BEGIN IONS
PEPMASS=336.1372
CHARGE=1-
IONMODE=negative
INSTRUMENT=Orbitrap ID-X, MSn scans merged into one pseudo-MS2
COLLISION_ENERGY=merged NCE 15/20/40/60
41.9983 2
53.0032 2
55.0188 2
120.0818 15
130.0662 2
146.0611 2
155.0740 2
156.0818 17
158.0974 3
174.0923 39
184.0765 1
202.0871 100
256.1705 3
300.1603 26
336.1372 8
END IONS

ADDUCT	[M+Cl]-
CANDIDATE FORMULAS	C18H23NO3 (0.0 ppm), C9H25FN5O3P (-0.4 ppm), C8H21F2N7O3 (+1.3 ppm), C11H23N7OS (-2.3 ppm), C12H24N5O2P (+3.4 ppm); 11 CHNOPSFCl formulas within 5 ppm
FORMULA	C18H23NO3
FRAGMENTS	300.1603 C18H22NO3-; 256.1705 C17H22NO-; 202.0871 C12H12NO2-; 174.0923 C11H12NO-; 156.0818 C11H10N-; 120.0818 C8H10N-
SMILES	N(C(=O)C1CC(=O)OC12CCCCC2)c1cc(C)ccc1C
